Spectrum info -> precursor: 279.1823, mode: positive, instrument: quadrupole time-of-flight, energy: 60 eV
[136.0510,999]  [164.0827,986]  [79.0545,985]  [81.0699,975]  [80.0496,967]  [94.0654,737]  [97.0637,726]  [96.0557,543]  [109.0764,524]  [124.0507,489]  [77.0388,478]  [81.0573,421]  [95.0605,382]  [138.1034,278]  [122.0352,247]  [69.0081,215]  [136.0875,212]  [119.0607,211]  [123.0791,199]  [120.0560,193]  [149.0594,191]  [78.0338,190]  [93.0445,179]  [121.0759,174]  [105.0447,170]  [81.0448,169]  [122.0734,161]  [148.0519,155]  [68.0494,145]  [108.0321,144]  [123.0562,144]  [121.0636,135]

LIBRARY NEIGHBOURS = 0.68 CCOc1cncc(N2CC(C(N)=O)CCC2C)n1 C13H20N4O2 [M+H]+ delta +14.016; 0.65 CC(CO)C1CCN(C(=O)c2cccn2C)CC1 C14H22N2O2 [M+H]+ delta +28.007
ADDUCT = [M+H]+
FORMULA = C14H22N4O2
FRAGMENTS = 164.0827 C8H10N3O+, 136.0510 C6H6N3O+, 97.0637 C6H9O+, 96.0557 C4H6N3+, 94.0654 C6H8N+, 81.0699 C6H9+, 80.0496 C5H6N+, 79.0545 C6H7+
SMILES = Cn1nc(NC(=O)NCC2CCCC2O)cc1C1CC1
